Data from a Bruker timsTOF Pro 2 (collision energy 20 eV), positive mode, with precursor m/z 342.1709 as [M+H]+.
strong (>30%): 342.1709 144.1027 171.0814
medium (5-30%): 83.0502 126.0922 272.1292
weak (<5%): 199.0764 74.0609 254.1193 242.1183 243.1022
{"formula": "C20H23NO4", "smiles": "COc1ccc2cccc(CC(=O)N3CCOC4(CCOC4)C3)c2c1"}
